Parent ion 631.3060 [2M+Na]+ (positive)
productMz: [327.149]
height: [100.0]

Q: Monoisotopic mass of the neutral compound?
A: 304.1587
Q: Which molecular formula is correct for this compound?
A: C17H21FN2O2
Q: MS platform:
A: Bruker timsTOF Pro 2
Q: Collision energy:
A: stepped 20/40/60 eV
Q: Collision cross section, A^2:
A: 253.6
